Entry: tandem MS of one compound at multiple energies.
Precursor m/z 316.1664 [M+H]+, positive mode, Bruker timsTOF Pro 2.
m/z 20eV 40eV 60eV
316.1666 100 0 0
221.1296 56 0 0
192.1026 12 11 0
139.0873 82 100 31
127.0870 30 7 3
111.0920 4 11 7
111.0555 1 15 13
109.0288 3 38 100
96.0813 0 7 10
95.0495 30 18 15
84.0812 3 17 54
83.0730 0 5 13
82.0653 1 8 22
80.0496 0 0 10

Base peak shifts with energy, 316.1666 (C17H22N3O3+) first, then 109.0288 (C6H5O2+) at the top of the ramp.
FORMULA	C17H21N3O3
SMILES	CNC1CCCN(C(=O)c2ccc(Cn3ccccc3=O)o2)C1
